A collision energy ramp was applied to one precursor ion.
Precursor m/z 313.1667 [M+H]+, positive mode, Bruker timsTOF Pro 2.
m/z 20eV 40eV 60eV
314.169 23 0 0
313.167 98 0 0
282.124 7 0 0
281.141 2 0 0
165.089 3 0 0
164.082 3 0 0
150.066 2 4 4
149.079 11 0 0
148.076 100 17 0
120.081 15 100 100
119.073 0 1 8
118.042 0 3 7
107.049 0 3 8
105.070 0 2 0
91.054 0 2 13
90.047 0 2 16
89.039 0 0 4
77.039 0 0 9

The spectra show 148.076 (C9H10NO+) as the strongest signal at low energy, with 120.081 (C8H10N+) taking its place at high energy.
Q: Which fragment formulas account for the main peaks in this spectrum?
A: 148.076 C9H10NO+, 120.081 C8H10N+, 91.054 C7H7+, 90.047 C7H6+
Q: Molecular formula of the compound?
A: C17H20N4O2
Q: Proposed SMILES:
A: O(C)c1ccnc(N(Cc2ccc(C(=O)NC)cc2)C2CC2)n1
Q: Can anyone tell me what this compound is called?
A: 4-{[cyclopropyl(4-methoxypyrimidin-2-yl)amino]methyl}-N-methylbenzamide
